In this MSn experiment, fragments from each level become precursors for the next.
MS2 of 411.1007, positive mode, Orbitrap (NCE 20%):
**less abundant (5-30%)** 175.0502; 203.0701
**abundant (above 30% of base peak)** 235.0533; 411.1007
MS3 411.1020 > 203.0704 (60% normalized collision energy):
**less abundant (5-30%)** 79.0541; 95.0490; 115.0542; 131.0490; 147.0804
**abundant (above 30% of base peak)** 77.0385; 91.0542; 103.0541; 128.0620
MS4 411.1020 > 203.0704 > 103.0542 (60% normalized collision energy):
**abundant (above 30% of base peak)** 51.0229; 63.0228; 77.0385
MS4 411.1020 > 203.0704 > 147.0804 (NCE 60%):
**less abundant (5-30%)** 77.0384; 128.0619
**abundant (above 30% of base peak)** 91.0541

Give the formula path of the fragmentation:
C21H19N2O5S+ -(C9H8N2O2S)-> C12H11O3+ -(C4H4O3)-> C8H7+
C21H19N2O5S+ -(C9H8N2O2S)-> C12H11O3+ -(C2O2)-> C10H11O+
1. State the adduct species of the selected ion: [M+H]+
2. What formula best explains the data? C21H18N2O5S
3. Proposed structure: COc1cccc(-c2nnc(SCCOc3ccc4c(C)cc(=O)oc4c3)o2)c1
4. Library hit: 7-(2-{[5-(3-methoxyphenyl)-1,3,4-oxadiazol-2-yl]sulfanyl}ethoxy)-4-methyl-2H-chromen-2-one
